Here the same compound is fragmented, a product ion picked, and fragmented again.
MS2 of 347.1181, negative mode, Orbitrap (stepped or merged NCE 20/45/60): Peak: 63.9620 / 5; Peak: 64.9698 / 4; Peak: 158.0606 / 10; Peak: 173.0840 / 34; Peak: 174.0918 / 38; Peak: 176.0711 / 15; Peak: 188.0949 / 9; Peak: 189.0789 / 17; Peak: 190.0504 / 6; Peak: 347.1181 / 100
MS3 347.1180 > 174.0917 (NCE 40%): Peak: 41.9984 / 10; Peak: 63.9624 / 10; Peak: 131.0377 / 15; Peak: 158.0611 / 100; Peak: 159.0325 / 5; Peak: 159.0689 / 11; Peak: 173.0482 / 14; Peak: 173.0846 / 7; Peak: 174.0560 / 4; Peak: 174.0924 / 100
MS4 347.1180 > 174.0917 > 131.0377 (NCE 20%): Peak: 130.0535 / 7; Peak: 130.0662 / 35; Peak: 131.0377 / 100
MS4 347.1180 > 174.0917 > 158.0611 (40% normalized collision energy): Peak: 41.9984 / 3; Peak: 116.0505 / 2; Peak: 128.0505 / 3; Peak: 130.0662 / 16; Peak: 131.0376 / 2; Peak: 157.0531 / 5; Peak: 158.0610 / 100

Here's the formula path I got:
C16H19N4O3S- -(C5H7N3O2S)-> C11H12NO- -(C3H7)-> C8H5NO-
C16H19N4O3S- -(C5H7N3O2S)-> C11H12NO- -(CH4)-> C10H8NO-
Adduct	[M-H]-
Formula	C16H20N4O3S
Smiles	Cn1ccc(CNS(=O)(=O)c2ccc3c(c2)C(C)(C)CC(=O)N3)n1
